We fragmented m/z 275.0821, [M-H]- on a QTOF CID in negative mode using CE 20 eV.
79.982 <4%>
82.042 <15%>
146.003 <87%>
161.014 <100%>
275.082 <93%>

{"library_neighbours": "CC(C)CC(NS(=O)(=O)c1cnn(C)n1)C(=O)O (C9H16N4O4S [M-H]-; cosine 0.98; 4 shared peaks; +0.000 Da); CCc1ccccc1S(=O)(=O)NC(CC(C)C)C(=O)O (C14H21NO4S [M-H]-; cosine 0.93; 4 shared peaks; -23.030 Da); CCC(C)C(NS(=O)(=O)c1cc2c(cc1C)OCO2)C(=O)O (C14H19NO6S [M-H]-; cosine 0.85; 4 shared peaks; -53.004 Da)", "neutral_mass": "276.0892", "candidate_formulas": "C9H16N4O4S (+0.5 ppm), C7H18FN2O6P (+2.6 ppm), C14H13FN2O3 (-6.0 ppm); 36 CHNOPSFCl formulas within 10 ppm", "formula": "C9H16N4O4S", "fragments": "161.014 C3H5N4O2S-, 146.003 C3H4N3O2S-, 82.042 C3H4N3-, 79.982 H2NO2S-", "rdbe": "4", "smiles": "CCC(C)C(NS(=O)(=O)c1cnn(C)n1)C(=O)O"}
